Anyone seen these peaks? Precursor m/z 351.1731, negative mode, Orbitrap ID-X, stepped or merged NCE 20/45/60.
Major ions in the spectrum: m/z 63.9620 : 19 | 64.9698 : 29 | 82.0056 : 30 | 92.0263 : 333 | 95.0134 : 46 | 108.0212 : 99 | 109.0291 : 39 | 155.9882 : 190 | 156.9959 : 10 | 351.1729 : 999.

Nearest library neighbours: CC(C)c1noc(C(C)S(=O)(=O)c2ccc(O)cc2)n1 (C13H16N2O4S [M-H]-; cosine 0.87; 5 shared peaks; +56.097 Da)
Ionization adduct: [M-H]-
Composition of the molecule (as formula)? C18H28N2O3S
Label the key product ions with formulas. 155.9882 C6H4O3S-, 92.0263 C6H4O-
Structural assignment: O=S(=O)(c1cccc(O)c1)N1CCCC1CCN1CCC(C)CC1
